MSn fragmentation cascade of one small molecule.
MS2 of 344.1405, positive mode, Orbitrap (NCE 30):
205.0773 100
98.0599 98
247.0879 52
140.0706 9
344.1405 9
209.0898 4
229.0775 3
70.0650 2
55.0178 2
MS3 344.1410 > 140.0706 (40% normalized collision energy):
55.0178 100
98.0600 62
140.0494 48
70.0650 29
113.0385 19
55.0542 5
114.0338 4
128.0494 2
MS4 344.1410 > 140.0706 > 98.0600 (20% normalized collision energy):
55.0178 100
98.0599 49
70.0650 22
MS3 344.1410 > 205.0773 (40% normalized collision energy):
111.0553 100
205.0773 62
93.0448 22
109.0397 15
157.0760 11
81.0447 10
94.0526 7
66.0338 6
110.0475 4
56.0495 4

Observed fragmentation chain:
C18H19FN3O3+ -(C11H9FN2O)-> C7H10NO2+ -(C2H2O)-> C5H8NO+
C18H19FN3O3+ -(C7H9NO2)-> C11H10FN2O+
Q: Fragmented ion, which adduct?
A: [M+H]+
Q: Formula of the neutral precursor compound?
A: C18H18FN3O3
Q: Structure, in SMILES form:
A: N(C(=O)CC1CCCC(=O)N1)c1ccc(Oc2ccccc2F)nc1
